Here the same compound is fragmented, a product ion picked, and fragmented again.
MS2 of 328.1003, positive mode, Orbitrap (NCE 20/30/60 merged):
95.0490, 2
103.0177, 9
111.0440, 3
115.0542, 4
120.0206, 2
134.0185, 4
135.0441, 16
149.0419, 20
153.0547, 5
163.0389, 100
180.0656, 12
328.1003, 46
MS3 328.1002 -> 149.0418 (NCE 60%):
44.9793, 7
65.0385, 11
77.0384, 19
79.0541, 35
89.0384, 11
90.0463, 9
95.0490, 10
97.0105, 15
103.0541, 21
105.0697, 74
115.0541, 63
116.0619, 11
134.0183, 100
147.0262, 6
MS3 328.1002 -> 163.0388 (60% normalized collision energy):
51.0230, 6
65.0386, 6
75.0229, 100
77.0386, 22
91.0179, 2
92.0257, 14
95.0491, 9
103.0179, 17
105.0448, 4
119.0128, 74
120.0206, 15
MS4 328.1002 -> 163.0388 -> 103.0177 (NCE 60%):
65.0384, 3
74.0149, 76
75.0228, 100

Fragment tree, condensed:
C18H18NO3S+ -(C9H9NO3)-> C9H9S+
C18H18NO3S+ -(C9H11NS)-> C9H7O3+ -(C2H4O2)-> C7H3O+
- Precursor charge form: [M+H-H2O]+
- what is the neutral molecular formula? C18H19NO4S
- Structural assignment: COC(=O)c1ccc(C(=O)NCC2(O)CCCc3sccc32)cc1
